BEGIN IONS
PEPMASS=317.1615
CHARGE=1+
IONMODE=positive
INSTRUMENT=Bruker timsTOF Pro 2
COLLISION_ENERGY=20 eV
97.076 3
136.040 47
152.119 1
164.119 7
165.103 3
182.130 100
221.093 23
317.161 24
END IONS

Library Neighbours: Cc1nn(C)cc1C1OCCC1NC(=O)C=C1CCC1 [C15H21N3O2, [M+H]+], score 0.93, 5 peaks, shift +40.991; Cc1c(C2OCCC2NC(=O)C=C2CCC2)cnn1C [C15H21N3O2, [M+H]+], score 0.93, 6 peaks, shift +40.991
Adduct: [M+H]+
Formula: C16H20N4O3
Precursor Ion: C16H21N4O3+
Name: N-[(2R,3S)-2-(1,3-dimethyl-1H-pyrazol-4-yl)oxolan-3-yl]-6-hydroxy-2-methylpyridine-3-carboxamide
Smiles: Cc1nc(O)ccc1C(=O)NC1CCOC1c1cn(C)nc1C
